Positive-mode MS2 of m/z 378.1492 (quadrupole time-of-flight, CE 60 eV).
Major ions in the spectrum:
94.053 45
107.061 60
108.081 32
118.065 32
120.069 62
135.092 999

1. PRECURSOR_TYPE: [M+H]+
2. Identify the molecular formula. C18H23N3O4S
3. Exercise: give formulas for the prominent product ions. 135.092 C8H11N2+, 120.069 C7H8N2+, 107.061 C6H7N2+
4. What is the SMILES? CN(Cc1cn2c(n1)CCCC2)S(=O)(=O)c1ccc2c(c1)OCCCO2
